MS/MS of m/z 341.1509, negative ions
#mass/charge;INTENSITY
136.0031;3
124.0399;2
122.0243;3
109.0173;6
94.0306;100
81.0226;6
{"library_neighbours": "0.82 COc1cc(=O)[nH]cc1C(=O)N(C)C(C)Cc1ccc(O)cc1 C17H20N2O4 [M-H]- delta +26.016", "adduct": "[M-H]-", "formula": "C19H22N2O4", "smiles": "COc1cc(=O)[nH]cc1C(=O)N1CCCC(CO)(c2ccccc2)C1", "name": "5-[3-(hydroxymethyl)-3-phenylpiperidine-1-carbonyl]-4-methoxy-1,2-dihydropyridin-2-one", "instrument": "Bruker timsTOF Pro 2", "collision_energy": "60 eV", "ccs": "188.0"}
